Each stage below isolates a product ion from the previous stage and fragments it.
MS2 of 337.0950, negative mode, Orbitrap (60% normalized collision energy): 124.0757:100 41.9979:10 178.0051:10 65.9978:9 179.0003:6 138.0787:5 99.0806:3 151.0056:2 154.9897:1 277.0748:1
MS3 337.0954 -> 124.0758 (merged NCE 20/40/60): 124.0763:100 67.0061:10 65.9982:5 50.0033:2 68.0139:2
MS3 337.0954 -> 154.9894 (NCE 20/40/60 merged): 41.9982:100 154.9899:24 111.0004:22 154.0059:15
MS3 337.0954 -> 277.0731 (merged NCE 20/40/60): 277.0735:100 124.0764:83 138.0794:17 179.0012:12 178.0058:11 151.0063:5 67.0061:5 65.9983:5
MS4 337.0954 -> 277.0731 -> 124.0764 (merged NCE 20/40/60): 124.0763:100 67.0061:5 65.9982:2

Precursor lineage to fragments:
C16H18ClN2O4- -(C9H8ClNO3)-> C7H10NO-
C16H18ClN2O4- -(C2H4O2)-> C14H14ClN2O2- -(C7H4ClNO)-> C7H10NO-
- In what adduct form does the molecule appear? [M-H]-
- What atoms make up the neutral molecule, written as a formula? C16H19ClN2O4
- Best-matching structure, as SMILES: COC(=O)C1=NN(C(=O)c2cccc(Cl)c2)C(O)(C(C)(C)C)C1
